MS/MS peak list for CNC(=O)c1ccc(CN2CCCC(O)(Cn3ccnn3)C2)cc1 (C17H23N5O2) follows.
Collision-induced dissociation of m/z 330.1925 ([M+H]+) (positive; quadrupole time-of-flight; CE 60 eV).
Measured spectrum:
* [77.0385, 42]
* [90.0465, 73]
* [91.0550, 69]
* [107.0490, 62]
* [118.0414, 74]
* [120.0812, 999]
* [148.0756, 64]
CCS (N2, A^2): 170.7
